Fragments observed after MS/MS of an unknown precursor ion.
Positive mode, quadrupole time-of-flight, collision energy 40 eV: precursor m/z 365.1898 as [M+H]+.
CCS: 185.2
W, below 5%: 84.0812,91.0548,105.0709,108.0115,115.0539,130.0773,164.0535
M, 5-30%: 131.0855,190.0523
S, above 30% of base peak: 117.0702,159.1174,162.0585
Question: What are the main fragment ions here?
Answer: 190.0523 C7H12NO3S+; 162.0585 C6H12NO2S+; 159.1174 C12H15+; 131.0855 C10H11+; 117.0702 C9H9+
Question: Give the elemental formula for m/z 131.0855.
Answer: C10H11+
Question: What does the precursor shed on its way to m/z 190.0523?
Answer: C12H17N
Question: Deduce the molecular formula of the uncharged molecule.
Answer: C19H28N2O3S
Question: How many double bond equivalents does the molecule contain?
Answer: 7
Question: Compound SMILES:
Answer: CC1(C)CCC(NC(=O)C2CCN(S(C)(=O)=O)CC2)c2ccccc21
